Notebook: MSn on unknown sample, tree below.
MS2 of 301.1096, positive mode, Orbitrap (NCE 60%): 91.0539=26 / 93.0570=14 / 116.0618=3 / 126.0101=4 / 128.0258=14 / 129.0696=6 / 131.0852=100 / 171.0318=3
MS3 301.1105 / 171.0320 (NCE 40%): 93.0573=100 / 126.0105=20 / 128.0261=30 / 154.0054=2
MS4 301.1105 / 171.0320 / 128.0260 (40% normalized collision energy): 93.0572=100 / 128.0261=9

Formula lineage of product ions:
C17H18ClN2O+, minus C10H10 gives C7H8ClN2O+, minus CHNO gives C6H7ClN+
1. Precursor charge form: [M+H]+
2. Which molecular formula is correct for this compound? C17H17ClN2O
3. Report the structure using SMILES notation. c1cc(NC(=O)NC2CCCc3ccccc32)ccc1Cl
